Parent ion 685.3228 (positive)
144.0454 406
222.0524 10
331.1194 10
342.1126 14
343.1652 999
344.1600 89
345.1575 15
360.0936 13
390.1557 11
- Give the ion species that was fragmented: [2M+H]+
- Which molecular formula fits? C19H22N2O4
- Interpreted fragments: 343.1652 C19H23N2O4+; 144.0454 C9H6NO+
- Structural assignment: O=C(O)C1CCOC1C1CCN(C(=O)c2ccc3[nH]ccc3c2)CC1
- Which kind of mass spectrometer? Bruker timsTOF Pro 2
- CE: 40 eV
- CCS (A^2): 251.6
